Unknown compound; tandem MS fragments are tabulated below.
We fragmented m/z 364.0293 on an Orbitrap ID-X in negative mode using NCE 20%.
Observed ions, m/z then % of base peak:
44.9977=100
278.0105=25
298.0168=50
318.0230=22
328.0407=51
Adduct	[M+HCOO]-
Neutral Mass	319.0312
Precursor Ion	C14H13F3NO3S2-
Fragments	318.0230 C13H11F3NOS2-, 298.0168 C13H10F2NOS2-
Neutral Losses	CH2O2 (formic acid from the adduct) to 318.0230
Formula	C13H12F3NOS2
Rdbe	7
Groups	amide, thiophene, trifluoromethyl
Smiles	O=C(CCC(F)(F)F)NCc1cc(-c2ccsc2)cs1
Name	N-({[3,3'-bithiophene]-5-yl}methyl)-4,4,4-trifluorobutanamide
